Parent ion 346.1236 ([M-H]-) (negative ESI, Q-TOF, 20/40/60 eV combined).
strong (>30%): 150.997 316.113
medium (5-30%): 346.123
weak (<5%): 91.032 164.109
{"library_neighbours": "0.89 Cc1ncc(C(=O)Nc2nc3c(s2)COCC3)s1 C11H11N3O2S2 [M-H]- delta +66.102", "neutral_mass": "347.1304", "candidate_formulas": "C12H24F2NO6P (-0.2 ppm), C9H23ClFN7O2S (+0.7 ppm), C15H15F2N7O (+0.8 ppm), C17H21N3O3S (+1.5 ppm); 71 CHNOPSFCl formulas within 10 ppm", "formula": "C17H21N3O3S", "fragments": "316.113 C16H18N3O2S-; 164.109 C10H14NO-; 150.997 C6H3N2OS-", "smiles": "O=C(Nc1nc2c(s1)COCC2)N1CCCCCC1c1ccco1"}
